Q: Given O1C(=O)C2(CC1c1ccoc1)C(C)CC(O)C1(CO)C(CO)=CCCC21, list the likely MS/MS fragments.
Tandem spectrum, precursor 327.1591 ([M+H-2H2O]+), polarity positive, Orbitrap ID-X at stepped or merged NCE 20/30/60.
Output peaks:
high at m/z 327.160	281.154	95.049	105.070	81.033.
mid at m/z 309.149	263.143	299.165	91.054	233.118	143.086	171.117	67.054	253.159	147.080	79.054	131.085	129.070	215.107	133.065.
